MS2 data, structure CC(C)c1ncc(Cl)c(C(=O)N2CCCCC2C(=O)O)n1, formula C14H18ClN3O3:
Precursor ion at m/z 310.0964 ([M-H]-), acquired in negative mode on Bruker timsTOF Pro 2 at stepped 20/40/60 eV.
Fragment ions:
# >30%
155.038 [C7H8ClN2-]
# 5-30%
202.136 [C12H16N3-]	238.110 [C12H17ClN3-]	310.097 [C14H17ClN3O3-]
CCS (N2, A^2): 182.0
